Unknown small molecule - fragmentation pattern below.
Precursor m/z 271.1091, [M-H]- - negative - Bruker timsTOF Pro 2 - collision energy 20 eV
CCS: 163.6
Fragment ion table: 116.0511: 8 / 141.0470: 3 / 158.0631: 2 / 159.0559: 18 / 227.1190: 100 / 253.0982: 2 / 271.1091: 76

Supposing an [M-H]- ion, M works out to 271.1091 + 1.0073 = 272.1164 Da.
Formula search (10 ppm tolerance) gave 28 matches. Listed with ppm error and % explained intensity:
C7H18ClFN6O2 0.0 ppm, 96%
C15H16N2O3 +1.0 ppm, 100%
C7H20N4O5S +3.4 ppm, 94%
C9H17N6O2P +4.8 ppm, 100%
C8H13FN8O2 +6.7 ppm, 100%
Fragment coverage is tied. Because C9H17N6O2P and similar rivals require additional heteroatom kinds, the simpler C15H16N2O3 is chosen (+1.0 ppm; RDBE 9).
With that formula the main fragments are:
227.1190 C14H15N2O-, loss of carbon dioxide (CO2)
159.0559 C9H7N2O-, loss of C6H8O2
141.0470 C9H5N2-, loss of C6H10O3
116.0511 C8H6N-, loss of C7H9NO3
Give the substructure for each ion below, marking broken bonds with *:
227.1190 *C(C)(NC(=O)c1cccc2cc[nH]c12)C1CC1
159.0559 *NC(=O)c1cccc2cc[nH]c12
116.0511 *c1cccc2cc[nH]c12
Pretty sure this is CC(NC(=O)c1cccc2cc[nH]c12)(C(=O)O)C1CC1 - formula checks out as C15H16N2O3.
